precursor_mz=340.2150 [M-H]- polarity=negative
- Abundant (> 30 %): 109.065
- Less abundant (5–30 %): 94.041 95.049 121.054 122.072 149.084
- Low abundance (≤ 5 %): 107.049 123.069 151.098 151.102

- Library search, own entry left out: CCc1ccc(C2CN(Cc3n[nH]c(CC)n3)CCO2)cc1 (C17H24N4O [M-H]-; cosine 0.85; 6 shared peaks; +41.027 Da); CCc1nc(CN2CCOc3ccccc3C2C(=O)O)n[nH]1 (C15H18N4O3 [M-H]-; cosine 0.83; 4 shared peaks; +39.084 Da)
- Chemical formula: C19H27N5O
- Which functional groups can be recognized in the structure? amide, tertiary amine, benzene ring, piperazine
- What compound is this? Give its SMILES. CCc1nc(CN2CCN(C(=O)C(C)(C)c3ccccc3)CC2)n[nH]1
- Which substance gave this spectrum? 1-{4-[(5-ethyl-1H-1,2,4-triazol-3-yl)methyl]piperazin-1-yl}-2-methyl-2-phenylpropan-1-one
- Instrument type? Bruker timsTOF Pro 2
- CE: 60 eV
- CCS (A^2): 186.2
